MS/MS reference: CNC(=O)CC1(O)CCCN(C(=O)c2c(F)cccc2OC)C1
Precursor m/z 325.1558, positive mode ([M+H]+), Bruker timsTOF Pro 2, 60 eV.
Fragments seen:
153.0353	100	C8H6FO2+
138.0117	65	C7H3FO2+
125.0398	2	C7H6FO+
123.0245	10	C7H4FO+
110.0171	73	C6H3FO+
97.0445	11	C6H6F+
95.0296	23	C6H4F+
82.0217	4	C5H3F+
77.0389	8	C6H5+
75.0237	11
CCS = 169.0
